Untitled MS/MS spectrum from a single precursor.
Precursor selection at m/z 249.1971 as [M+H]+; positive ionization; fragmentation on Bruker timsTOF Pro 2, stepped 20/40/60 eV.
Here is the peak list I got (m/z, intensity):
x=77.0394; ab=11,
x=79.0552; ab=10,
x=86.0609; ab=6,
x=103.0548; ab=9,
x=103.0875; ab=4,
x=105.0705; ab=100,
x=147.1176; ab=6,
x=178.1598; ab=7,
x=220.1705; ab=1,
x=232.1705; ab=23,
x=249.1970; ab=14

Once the [M+H]+ adduct is accounted for, M = 249.1971 - 1.0073 = 248.1898 Da.
Note: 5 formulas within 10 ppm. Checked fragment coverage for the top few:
C12H25FN2O2 -0.7 ppm, 5%
C15H24N2O +3.9 ppm, 100%
C12H28N2OS -9.7 ppm, 5%
The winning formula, C15H24N2O, shows a +3.9 ppm deviation and RDBE 5.
How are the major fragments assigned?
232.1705 C15H22NO+, loss of ammonia (H3N)
178.1598 C12H20N+, loss of C3H5NO
147.1176 C11H15+, loss of C4H10N2O
105.0705 C8H9+, loss of C7H16N2O
103.0875 C4H11N2O+, loss of C11H14
103.0548 C8H7+, loss of C7H18N2O
86.0609 C4H8NO+, loss of C11H17N
79.0552 C6H7+, loss of C9H18N2O
77.0394 C6H5+, loss of C9H20N2O; phenyl
Suggested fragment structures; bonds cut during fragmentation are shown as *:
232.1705 *CCC(=O)N(C)C(CC)Cc1ccc(C)cc1
178.1598 *N(C)C(CC)Cc1ccc(C)cc1
147.1176 *C(CC)Cc1ccc(C)cc1
105.0705 *Cc1ccc(C)cc1
Confirmed: CCC(Cc1ccc(C)cc1)N(C)C(=O)CCN (C15H24N2O).
